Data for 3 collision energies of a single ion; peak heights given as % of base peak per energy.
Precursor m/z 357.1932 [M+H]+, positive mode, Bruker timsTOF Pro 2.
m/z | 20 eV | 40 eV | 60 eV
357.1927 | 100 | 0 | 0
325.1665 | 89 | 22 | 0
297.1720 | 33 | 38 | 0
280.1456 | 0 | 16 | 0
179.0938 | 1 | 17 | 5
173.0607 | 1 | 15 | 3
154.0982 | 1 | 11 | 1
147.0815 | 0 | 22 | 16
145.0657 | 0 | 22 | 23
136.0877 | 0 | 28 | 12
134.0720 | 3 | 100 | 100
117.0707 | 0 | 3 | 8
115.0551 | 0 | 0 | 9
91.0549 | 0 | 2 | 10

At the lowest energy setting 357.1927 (C19H25N4O3+) is the base peak; at the highest, 134.0720 (C7H8N3+) is.
Molecular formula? C19H24N4O3. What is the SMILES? COCc1nc2n(n1)CC(NC(=O)C1CCc3ccc(OC)cc31)CC2.
